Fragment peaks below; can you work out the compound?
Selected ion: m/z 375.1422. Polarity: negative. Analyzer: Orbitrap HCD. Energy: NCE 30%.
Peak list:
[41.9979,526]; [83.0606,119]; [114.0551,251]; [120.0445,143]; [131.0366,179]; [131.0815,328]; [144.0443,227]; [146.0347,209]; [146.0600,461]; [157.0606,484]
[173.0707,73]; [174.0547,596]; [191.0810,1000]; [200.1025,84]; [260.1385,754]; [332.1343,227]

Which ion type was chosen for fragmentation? [M-H]-. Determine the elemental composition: C16H20N6O5. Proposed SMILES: CC(C(=O)NC(CCCNC(N)=O)C(=O)O)n1nnc2ccccc2c1=O.
